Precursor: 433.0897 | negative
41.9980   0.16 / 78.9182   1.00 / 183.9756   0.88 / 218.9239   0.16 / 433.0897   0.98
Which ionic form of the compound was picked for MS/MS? [M-H]-. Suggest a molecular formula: C19H23BrN4O3. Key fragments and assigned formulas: 78.9182 Br-; 41.9980 CNO-. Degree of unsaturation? 10. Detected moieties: amide, methoxy, benzene ring, piperidine, pyrazole, aryl bromide. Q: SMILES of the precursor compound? COc1nn(C)cc1C(=O)N1CCC(C(=O)Nc2ccc(Br)c(C)c2)CC1. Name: N-(4-bromo-3-methylphenyl)-1-(3-methoxy-1-methyl-1H-pyrazole-4-carbonyl)piperidine-4-carboxamide. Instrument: Orbitrap ID-X. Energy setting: NCE 20/45/60 merged.
